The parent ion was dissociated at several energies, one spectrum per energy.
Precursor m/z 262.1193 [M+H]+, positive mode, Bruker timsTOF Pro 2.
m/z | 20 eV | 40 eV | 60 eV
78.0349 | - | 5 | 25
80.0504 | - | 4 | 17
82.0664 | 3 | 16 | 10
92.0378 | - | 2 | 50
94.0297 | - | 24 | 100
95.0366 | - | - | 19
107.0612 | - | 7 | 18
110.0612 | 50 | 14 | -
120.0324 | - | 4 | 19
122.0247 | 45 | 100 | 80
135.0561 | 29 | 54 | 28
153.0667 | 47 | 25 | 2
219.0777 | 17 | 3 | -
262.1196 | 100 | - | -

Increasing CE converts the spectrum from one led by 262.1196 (C13H16N3O3+) to one led by 94.0297 (C5H4NO+).
{"formula": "C13H15N3O3", "name": "N-[(3,5-dimethyl-1,2-oxazol-4-yl)methyl]-6-hydroxy-N-methylpyridine-3-carboxamide", "smiles": "Cc1noc(C)c1CN(C)C(=O)c1ccc(O)nc1"}
